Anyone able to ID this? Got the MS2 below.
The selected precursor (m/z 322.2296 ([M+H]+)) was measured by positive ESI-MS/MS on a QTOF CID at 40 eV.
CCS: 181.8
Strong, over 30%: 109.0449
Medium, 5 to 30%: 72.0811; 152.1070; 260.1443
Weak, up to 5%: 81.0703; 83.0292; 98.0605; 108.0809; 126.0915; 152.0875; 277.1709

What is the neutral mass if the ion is [M+H]+? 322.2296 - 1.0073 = 321.2223 Da.
Q: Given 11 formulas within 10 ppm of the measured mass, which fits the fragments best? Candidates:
C15H29F2N3O2 -1.4 ppm, 16%
C18H28FN3O +2.1 ppm, 91%
C21H27N3 +5.7 ppm, 13%
C11H25F2N9 +6.9 ppm, 14%
C13H31N5O2S +7.7 ppm, 26%
Fragments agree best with C18H28FN3O, which has 6 rings plus double bonds and a +2.1 ppm error.
My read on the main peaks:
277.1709 C16H22FN2O+, loss of dimethylamine or ethylamine (C2H7N)
260.1443 C16H19FNO+, loss of C2H10N2
152.1070 C9H14NO+, loss of C9H15FN2
126.0915 C7H12NO+, loss of C11H17FN2
109.0449 C7H6F+, loss of C11H23N3O; fluorobenzyl
72.0811 C4H10N+, loss of C14H19FN2O
Substructures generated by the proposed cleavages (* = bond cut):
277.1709 *CCN(Cc1ccc(F)cc1)C(=O)C1CCCC(N)C1
260.1443 *CCN(Cc1ccc(F)cc1)C(=O)C1CCCC(*)C1
126.0915 *C(=O)C1CCCC(N)C1
109.0449 *Cc1ccc(F)cc1
Note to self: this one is CN(C)CCN(Cc1ccc(F)cc1)C(=O)C1CCCC(N)C1, C18H28FN3O.
